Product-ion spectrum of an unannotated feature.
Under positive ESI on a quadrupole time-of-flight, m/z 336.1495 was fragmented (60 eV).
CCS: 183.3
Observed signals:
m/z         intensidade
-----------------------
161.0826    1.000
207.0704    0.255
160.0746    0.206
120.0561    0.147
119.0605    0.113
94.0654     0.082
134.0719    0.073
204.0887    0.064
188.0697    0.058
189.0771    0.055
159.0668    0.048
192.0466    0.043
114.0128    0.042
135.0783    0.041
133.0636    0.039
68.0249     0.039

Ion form [M+H]+; neutral M computed as 336.1495 - 1.0073 = 335.1422.
Against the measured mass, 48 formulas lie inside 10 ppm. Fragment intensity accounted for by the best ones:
C13H15F2N9 +1.1 ppm, 96%
C15H21N5O2S +1.9 ppm, 100%
C17H19F2N3O2 -6.9 ppm, 100%
C15H18FN5O3 +8.5 ppm, 100%
C15H21N5O2S and C17H19F2N3O2 explain the fragments about equally well. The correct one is C15H21N5O2S (+1.9 ppm, RDBE 8).
Explained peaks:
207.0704 C9H11N4S+, loss of C6H11NO2
204.0887 C9H10N5O+, loss of C6H12OS
189.0771 C9H9N4O+, loss of C6H13NOS
161.0826 C8H9N4+, loss of C7H13NO2S
159.0668 C8H7N4+, loss of C7H15NO2S
94.0654 C6H8N+, loss of C9H14N4O2S
The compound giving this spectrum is 2-[5,7-dimethyl-2-(methylsulfanyl)-[1,2,4]triazolo[1,5-a]pyrimidin-6-yl]-N-[(oxolan-2-yl)methyl]acetamide, C15H21N5O2S, SMILES n1c(SC)nc2nc(C)c(CC(=O)NCC3CCCO3)c(C)n12.
